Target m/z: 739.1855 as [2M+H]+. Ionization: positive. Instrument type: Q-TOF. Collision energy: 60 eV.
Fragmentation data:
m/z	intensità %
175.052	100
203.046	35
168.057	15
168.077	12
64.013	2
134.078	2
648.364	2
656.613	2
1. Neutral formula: C19H16ClN3O3
2. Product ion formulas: 168.057 C9H11ClN+
3. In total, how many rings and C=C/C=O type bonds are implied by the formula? 13
4. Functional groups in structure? amide, benzene ring, pyrimidine, aryl chloride
5. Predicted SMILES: O=C(Cn1c(=O)[nH]c2ccccc2c1=O)N1CCc2c(Cl)cccc2C1
